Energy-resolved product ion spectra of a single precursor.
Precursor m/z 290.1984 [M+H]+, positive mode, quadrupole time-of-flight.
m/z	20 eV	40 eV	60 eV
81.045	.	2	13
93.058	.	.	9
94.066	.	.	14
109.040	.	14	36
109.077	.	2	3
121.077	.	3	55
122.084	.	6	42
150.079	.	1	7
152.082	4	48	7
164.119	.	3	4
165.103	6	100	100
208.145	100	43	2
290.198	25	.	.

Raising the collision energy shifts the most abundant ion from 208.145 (C11H18N3O+) to 165.103 (C9H13N2O+).
Q: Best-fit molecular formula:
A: C15H23N5O
Q: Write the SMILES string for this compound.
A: Cc1cnn(CCNC(=O)c2cc(C(C)(C)C)nn2C)c1
